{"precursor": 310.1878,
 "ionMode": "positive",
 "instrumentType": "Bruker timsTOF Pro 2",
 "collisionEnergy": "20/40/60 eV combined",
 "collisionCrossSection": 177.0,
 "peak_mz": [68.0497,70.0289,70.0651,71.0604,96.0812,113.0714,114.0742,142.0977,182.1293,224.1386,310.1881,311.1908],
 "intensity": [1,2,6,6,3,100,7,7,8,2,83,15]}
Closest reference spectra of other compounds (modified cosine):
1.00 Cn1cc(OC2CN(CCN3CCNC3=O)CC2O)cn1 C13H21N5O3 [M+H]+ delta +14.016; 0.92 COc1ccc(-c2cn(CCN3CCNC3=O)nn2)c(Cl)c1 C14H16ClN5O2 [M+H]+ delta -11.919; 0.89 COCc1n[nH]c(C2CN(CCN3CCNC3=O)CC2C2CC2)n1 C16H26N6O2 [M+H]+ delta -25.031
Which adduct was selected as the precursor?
[M+H]+
Candidate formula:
C14H23N5O3
Is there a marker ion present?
70.0651 = pyrrolinium (proline/pyrrolidine immonium)
Elucidated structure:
CCn1cc(OC2CN(CCN3CCNC3=O)CC2O)cn1
